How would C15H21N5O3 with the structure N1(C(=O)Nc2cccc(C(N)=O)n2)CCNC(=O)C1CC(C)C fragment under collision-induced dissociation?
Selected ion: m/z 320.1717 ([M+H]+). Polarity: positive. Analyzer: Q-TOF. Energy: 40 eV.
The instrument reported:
Mass      int
-------------------
119.024   100
147.019   91
99.056    65
164.046   42
129.139   39
127.050   32
155.119   30
86.097    29
71.061    27
113.071   22
190.062   13
112.112   11
93.045    11
121.040   10
91.030    8
139.124   8
87.055    6
138.067   5
Collision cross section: 179.9
